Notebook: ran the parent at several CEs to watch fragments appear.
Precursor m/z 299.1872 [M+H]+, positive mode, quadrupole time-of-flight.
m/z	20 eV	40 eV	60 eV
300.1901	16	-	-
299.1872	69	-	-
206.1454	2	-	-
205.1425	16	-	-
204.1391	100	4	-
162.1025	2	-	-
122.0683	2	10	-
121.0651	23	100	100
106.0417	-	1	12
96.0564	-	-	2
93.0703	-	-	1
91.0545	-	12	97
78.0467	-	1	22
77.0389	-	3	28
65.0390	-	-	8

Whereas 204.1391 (C13H18NO+) is the most intense fragment under gentle conditions, 121.0651 (C8H9O+) prevails under harsh ones.
fragments: 204.1391 C13H18NO+, 121.0651 C8H9O+, 106.0417 C5H4N3+, 91.0545 C7H7+, 78.0467 C6H6+, 77.0389 C6H5+
formula: C17H22N4O
smiles: COc1cccc(CN2CCC(Nc3ncccn3)CC2)c1
